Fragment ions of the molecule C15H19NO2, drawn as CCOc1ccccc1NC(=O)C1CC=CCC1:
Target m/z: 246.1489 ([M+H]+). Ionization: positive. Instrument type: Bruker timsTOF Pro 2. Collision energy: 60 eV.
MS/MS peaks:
109.0528 38 C6H7NO+
108.0441 2 C6H6NO+
93.0342 3 C6H5O+
92.0499 8 C6H6N+
81.0699 67 C6H9+
80.0496 12 C5H6N+
79.0543 100 C6H7+
77.0387 34 C6H5+
66.0463 5 C5H6+
65.0382 5 C5H5+
Ion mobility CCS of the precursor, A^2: 155.1
